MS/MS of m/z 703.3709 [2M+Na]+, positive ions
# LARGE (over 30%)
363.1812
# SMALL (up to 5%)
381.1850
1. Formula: C19H24N4O2
2. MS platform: Bruker timsTOF Pro 2
3. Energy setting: 20 eV
4. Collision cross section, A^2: 271.0
